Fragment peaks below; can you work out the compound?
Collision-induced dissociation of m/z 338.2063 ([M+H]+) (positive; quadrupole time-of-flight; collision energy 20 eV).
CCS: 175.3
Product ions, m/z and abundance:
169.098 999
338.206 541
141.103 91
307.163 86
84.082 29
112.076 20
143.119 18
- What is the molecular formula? C15H26F3N3O2
- Anyone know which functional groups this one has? amide, urea, piperidine, trifluoromethyl
- Which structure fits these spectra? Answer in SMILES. CNC(=O)C1CCCN(C(=O)NC(CC(C)(C)C)C(F)(F)F)C1
